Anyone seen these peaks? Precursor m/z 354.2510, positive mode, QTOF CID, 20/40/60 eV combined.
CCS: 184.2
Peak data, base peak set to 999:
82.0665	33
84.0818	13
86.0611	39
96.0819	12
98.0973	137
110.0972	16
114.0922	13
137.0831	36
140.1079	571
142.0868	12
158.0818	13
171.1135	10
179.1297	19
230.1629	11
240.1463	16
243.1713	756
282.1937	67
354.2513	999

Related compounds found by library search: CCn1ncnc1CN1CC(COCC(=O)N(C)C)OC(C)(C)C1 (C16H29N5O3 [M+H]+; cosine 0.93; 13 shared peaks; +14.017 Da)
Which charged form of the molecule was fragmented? [M+H]+
Neutral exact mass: 353.2427
Assigned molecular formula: C17H31N5O3
Main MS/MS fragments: 243.1713 C12H23N2O3+, 140.1079 C8H14NO+, 98.0973 C6H12N+
Proposed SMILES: CC(C)n1ncnc1CN1CC(COCC(=O)N(C)C)OC(C)(C)C1
